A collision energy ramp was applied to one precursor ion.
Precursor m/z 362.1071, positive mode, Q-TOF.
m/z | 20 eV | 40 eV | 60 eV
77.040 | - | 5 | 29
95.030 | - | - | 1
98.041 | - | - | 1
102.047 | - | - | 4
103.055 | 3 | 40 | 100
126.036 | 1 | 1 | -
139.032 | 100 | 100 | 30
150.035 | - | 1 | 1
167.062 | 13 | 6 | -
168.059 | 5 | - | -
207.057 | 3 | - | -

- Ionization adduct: [M+H]+
- Write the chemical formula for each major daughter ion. 103.055 C8H7+
- Anyone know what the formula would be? C18H17ClFN3O2
- Canonical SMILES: CC(NCc1nc(COc2ccc(F)cc2)no1)c1ccccc1Cl
- Name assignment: [1-(2-chlorophenyl)ethyl]({3-[(4-fluorophenoxy)methyl]-1,2,4-oxadiazol-5-yl}methyl)amine
